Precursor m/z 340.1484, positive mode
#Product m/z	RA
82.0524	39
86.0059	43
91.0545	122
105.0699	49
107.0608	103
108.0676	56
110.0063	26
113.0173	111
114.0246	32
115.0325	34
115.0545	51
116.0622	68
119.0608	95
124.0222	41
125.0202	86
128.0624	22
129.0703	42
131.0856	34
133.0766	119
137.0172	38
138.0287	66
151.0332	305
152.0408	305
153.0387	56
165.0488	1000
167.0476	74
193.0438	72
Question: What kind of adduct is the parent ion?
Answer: [M+H]+
Question: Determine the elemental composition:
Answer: C19H21N3OS
Question: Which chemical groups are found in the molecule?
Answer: amide; benzene ring; imidazole; thiazole
Question: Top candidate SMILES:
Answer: c1cccc(C2CC2NC(=O)CCc2csc3nc(C)cn23)c1C
Question: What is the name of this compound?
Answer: 3-{6-methylimidazo[2,1-b][1,3]thiazol-3-yl}-N-[2-(2-methylphenyl)cyclopropyl]propanamide
Question: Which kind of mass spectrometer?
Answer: Bruker timsTOF Pro 2
Question: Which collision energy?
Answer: 60 eV
Question: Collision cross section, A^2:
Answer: 182.2
